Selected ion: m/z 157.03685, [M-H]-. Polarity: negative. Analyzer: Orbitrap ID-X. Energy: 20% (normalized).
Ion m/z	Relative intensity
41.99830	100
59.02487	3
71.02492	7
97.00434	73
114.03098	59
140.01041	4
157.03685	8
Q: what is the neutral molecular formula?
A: C4H6N4O3
Q: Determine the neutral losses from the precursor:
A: H3N (ammonia) to 140.01041, CHNO (isocyanic acid) to 114.03098
Q: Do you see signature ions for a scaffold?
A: 41.99830 = cyanate
Q: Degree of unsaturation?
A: 4
Q: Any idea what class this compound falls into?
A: Organoheterocyclic compounds > Azoles > Imidazoles
Q: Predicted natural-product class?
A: Alkaloids; Pseudoalkaloids
Q: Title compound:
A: allantoin
Q: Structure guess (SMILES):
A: NC(=O)NC1NC(=O)NC1=O
Q: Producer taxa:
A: Aristolochia mollissima, Aristolochia kaempferi, Solanum lycopersicum and others
